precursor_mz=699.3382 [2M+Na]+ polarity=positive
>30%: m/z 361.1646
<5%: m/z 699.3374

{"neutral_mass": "338.1743", "formula": "C19H22N4O2", "instrument": "Bruker timsTOF Pro 2", "collision_energy": "stepped 20/40/60 eV", "ccs": "253.2"}
